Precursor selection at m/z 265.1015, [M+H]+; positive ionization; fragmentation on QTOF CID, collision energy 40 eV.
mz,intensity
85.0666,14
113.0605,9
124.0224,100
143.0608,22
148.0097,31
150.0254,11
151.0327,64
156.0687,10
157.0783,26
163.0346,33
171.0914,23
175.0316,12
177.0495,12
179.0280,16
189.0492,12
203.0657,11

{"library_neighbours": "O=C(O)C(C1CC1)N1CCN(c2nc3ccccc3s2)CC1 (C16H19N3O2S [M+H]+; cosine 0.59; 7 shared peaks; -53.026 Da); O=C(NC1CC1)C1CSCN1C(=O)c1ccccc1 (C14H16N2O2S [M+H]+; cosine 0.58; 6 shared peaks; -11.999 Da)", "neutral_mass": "264.0932", "formula": "C13H16N2O2S", "precursor_ion": "C13H17N2O2S+", "fragments": "179.0280 C8H7N2OS+; 163.0346 C8H7N2S+; 151.0327 C7H7N2S+; 148.0097 C7H4N2S+; 124.0224 C6H6NS+", "smiles": "CCc1cc(C#N)c(NC(=O)C(OC)C2CC2)s1"}
